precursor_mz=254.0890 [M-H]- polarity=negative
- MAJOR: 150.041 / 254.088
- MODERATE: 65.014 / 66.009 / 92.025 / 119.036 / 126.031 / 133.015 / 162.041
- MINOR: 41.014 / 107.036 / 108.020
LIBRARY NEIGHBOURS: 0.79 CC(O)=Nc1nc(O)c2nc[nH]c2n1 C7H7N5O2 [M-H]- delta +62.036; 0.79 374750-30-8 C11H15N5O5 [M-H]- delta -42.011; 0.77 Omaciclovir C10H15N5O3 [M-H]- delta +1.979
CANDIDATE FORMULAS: C9H13N5O4 (-1.9 ppm), C8H17NO8 (+3.4 ppm), C10H14FN5S (+3.5 ppm), C9H19ClFN3S (-3.7 ppm); 7 CHNOPSFCl formulas within 5 ppm
FORMULA: C9H13N5O4
FRAGMENTS: 162.041 C6H4N5O-, 150.041 C5H4N5O-, 133.015 C5HN4O-
RDBE: 6
CLASS: Purines and purine derivatives
NP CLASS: Alkaloids; Pseudoalkaloids
SMILES: Nc1nc(=O)c2ncn(COC(CO)CO)c2[nH]1
NAME: Ganciclovir
INSTRUMENT: Orbitrap ID-X
COLLISION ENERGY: NCE 20/30/60 merged
